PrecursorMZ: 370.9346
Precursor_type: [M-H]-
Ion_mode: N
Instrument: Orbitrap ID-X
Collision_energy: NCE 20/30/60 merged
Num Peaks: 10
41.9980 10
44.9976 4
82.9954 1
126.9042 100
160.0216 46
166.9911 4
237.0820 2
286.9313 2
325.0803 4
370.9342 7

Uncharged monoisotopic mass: 371.9429. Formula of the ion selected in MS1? C12H8IN2O2S-. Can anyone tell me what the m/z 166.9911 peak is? C6H3N2O2S-. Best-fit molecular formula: C12H9IN2O2S. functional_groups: amide, benzene ring, thiophene. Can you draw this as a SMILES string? O=C(NNC(=O)c1ccccc1I)c1cccs1.
